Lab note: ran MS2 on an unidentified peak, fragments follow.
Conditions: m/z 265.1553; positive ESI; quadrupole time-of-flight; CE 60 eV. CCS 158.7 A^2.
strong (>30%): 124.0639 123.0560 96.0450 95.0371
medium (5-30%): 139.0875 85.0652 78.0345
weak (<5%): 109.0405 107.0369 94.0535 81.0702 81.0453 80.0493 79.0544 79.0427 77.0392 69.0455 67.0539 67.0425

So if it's [M+H]+, the molecule itself is 265.1553 - 1.0073 = 264.1480 Da.
Formula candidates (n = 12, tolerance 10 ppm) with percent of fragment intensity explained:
C7H20N8OS -0.2 ppm, 72%
C14H20N2O3 +2.4 ppm, 100%
C8H21N6O2P +6.3 ppm, 85%
C12H17FN6 -7.0 ppm, 100%
C7H17FN8O2 +8.2 ppm, 85%
Coverage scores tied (C14H20N2O3, C12H17FN6); formula set to C14H20N2O3 (+2.4 ppm, RDBE 6).
The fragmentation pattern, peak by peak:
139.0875 C7H11N2O+, loss of C7H10O2
124.0639 C6H8N2O+, loss of C8H13O2
123.0560 C6H7N2O+, loss of C8H14O2
96.0450 C5H6NO+, loss of C9H15NO2
95.0371 C5H5NO+, loss of C9H16NO2
Substructures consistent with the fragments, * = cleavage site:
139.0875 *N(C)c1ncccc1OC
96.0450 *Oc1cccnc1*
95.0371 *Oc1cccnc1*
Answer: C14H20N2O3, c1ccc(OC)c(N(C)C(=O)CC2CCCCO2)n1
